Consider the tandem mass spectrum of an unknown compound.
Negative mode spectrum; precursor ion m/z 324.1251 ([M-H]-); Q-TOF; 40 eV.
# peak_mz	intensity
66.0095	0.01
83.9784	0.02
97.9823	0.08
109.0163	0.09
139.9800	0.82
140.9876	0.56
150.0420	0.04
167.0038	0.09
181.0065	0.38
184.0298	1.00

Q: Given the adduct [M-H]-, what is the neutral mass? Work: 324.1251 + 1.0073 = 325.1324 Da.
Formula: C12H19N7O2S, +0.9 ppm, RDBE 7 (one of 43 candidates at 10 ppm).
Consistent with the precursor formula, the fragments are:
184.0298 C5H6N5OS-, loss of C7H12N2O
167.0038 C5H3N4OS-, loss of C7H15N3O
150.0420 C5H4N5O-, loss of C7H14N2OS
Fragmentation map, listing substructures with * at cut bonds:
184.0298 *Sc1nnc2nc(O)c(C)nn12
150.0420 *c1nnc2nc(O)c(C)nn12
Candidate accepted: Cc1nn2c(SCCNC(=O)NC(C)(C)C)nnc2nc1O, C12H19N7O2S.
